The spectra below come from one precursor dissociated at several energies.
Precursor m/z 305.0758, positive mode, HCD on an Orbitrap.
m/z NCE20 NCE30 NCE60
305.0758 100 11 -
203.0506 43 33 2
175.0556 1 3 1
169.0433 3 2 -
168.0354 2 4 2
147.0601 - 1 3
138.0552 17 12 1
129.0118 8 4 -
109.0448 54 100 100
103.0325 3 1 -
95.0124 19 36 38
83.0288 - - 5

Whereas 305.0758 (C15H14FN2O2S+) is the most intense fragment under gentle conditions, 109.0448 (C7H6F+) prevails under harsh ones.
{"adduct": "[M+H]+", "fragments": "138.0552 C7H8NO2+, 109.0448 C7H6F+, 95.0124 C5H3O2+", "formula": "C15H13FN2O2S", "smiles": "O=C(c1ccco1)N1CCN=C1SCc1cccc(F)c1"}
